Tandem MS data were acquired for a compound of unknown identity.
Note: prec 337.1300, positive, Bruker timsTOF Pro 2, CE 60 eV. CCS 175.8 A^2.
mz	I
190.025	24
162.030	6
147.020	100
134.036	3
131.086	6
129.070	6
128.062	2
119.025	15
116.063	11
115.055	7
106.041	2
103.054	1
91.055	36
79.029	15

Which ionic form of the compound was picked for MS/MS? [M+H]+. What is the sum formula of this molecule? C18H16N4O3. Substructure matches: amide, benzene ring, pyridine, pyrrolidine, pyrimidine. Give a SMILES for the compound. c1ccccc1C1CCCN1C(=O)c1cnc2[nH]c(=O)[nH]c(=O)c2c1.
